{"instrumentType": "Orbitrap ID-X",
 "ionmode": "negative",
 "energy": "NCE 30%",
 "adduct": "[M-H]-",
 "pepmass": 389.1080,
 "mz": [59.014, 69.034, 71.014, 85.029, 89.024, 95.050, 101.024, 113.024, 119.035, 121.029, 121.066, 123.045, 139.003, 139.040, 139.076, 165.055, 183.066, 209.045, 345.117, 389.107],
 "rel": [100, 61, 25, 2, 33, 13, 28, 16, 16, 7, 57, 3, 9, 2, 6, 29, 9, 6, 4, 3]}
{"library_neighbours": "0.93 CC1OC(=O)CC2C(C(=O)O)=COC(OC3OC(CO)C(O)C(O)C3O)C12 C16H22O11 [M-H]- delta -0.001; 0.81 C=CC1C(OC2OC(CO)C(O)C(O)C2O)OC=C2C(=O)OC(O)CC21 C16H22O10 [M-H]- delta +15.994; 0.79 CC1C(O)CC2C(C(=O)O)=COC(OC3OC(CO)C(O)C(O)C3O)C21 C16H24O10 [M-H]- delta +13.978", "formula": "C16H22O11", "class": "Prenol lipids / Terpene glycosides", "np_class": "Terpenoids > Monoterpenoids > Secoiridoid monoterpenoids", "smiles": "C=CC1C(OC2OC(CO)C(O)C(O)C2O)OC=C(C(=O)O)C1CC(=O)O", "name": "Secologanoside", "reported_from": "Sinoadina racemosa, Poraqueiba guianensis, among others"}
